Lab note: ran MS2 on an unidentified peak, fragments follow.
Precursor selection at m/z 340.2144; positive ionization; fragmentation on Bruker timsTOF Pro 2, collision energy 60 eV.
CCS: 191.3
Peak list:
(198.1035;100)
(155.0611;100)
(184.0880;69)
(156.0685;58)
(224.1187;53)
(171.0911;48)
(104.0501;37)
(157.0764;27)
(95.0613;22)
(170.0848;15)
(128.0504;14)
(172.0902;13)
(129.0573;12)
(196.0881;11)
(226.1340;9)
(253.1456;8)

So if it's [M+H]+, the molecule itself is 340.2144 - 1.0073 = 339.2071 Da.
Within 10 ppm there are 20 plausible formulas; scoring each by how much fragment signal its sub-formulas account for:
C15H33NO5S -2.4 ppm, 29%
C19H25N5O +3.6 ppm, 100%
C11H29N7O3S +5.5 ppm, 53%
Given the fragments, C19H25N5O is the most plausible formula (+3.6 ppm; RDBE 10).
What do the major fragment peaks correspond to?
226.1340 C14H16N3+, loss of C5H10N2O
224.1187 C14H14N3+, loss of C5H12N2O
198.1035 C12H12N3+, loss of C7H14N2O
196.0881 C12H10N3+, loss of C7H16N2O
184.0880 C11H10N3+, loss of C8H16N2O
157.0764 C10H9N2+, loss of C9H17N3O
156.0685 C10H8N2+, loss of C9H18N3O
155.0611 C10H7N2+, loss of C9H19N3O
95.0613 C5H7N2+, loss of C14H19N3O
Best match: CCCNC(=O)CN1CCN(c2ccnc(-c3ccccc3)n2)CC1 [C19H25N5O]
